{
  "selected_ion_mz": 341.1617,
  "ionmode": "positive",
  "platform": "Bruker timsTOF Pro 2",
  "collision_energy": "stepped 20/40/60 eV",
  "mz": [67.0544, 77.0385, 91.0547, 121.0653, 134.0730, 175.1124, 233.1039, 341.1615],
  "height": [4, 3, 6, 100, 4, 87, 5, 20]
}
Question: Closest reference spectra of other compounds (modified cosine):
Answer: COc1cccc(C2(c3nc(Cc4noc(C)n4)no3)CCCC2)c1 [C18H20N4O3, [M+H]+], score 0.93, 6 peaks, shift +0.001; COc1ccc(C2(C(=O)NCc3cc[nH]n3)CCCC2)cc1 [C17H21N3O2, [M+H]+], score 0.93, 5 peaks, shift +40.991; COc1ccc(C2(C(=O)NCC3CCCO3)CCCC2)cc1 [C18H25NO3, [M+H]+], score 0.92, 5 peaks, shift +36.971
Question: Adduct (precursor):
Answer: [M+H]+
Question: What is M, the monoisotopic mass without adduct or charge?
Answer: 340.1535
Question: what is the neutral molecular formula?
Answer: C18H20N4O3
Question: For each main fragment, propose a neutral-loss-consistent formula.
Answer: 233.1039 C11H13N4O2+, 175.1124 C12H15O+, 121.0653 C8H9O+, 91.0547 C7H7+, 67.0544 C5H7+
Question: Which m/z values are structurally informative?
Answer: 77.0385 = phenyl
Question: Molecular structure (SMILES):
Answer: COc1ccc(C2(c3nc(Cc4noc(C)n4)no3)CCCC2)cc1
